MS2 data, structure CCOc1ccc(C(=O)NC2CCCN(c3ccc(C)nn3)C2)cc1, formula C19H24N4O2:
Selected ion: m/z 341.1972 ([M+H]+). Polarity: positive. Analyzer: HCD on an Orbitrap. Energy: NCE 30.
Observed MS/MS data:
Small [below 5%]: m/z 124.0870 [C6H10N3+],70.0651 [C4H8N+]
Medium [5-30%]: m/z 341.1972 [C19H25N4O2+],176.1184 [C10H14N3+],121.0284 [C7H5O2+]
Large [above 30% of base peak]: m/z 149.0597 [C9H9O2+]
